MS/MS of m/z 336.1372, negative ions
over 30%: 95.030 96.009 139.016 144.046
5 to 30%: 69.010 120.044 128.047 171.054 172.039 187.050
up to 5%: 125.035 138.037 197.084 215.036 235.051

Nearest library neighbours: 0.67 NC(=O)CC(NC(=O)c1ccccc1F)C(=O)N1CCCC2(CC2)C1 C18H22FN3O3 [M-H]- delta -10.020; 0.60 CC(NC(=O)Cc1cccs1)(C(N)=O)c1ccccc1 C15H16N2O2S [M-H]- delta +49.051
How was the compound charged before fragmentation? [M-H]-
Molecule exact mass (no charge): 337.1438
Which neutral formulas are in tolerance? C16H20FN3O4 (+2.1 ppm), C7H19F4N9S (+7.3 ppm), C16H21ClFN5 (-7.3 ppm), C15H28ClNO3S (-10.0 ppm); 49 CHNOPSFCl formulas within 10 ppm
Molecular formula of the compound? C16H20FN3O4
Resolved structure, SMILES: CCOC1CN(C(=O)C(CC(N)=O)NC(=O)c2ccccc2F)C1
Which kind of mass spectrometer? Bruker timsTOF Pro 2
Energy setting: 40 eV
Collision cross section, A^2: 181.4
